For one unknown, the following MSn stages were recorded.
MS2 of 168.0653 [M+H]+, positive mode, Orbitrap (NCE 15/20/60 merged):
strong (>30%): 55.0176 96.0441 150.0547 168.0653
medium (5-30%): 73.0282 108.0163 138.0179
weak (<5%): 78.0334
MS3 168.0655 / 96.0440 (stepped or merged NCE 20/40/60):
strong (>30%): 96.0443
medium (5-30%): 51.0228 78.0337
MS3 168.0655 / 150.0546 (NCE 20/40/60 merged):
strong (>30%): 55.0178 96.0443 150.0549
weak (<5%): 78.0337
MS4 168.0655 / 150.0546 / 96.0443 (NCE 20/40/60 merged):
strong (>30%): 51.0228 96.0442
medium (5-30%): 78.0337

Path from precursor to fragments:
C8H10NO3+, minus C3H4O2 gives C5H6NO+
C8H10NO3+, minus H2O gives C8H8NO2+, minus C3H2O gives C5H6NO+
- Which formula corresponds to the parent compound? C8H9NO3
- Connectivity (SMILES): O=C(O)CCn1ccccc1=O
